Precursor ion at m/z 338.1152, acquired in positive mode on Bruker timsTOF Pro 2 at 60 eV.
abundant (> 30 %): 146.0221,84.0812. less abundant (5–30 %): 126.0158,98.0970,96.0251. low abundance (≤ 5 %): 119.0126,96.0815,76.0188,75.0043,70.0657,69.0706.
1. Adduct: [M+H]+
2. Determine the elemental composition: C13H18F3N3O2S
3. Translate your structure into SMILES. CN(CCN1CCCC1)S(=O)(=O)c1ccc(C(F)(F)F)nc1
4. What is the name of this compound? N-methyl-N-[2-(pyrrolidin-1-yl)ethyl]-6-(trifluoromethyl)pyridine-3-sulfonamide
